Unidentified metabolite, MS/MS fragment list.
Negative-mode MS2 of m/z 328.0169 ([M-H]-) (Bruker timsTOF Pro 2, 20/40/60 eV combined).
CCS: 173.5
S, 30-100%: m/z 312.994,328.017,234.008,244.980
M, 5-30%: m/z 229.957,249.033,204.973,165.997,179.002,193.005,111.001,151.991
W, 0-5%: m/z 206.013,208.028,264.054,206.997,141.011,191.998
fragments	312.994 C11H8ClN3O4S-; 249.033 C11H9N2O3S-; 229.957 C10HClN3S-; 204.973 C7H6ClO3S-; 165.997 C7H4NO2S-; 111.001 C6H4Cl-
formula	C12H12ClN3O4S
rdbe	8
groups	methoxy; aniline nitrogen; sulfonamide; benzene ring; pyrimidine; aryl chloride
smiles	O=S(=O)(Nc1ncc(OC)cn1)c1ccc(OC)c(Cl)c1
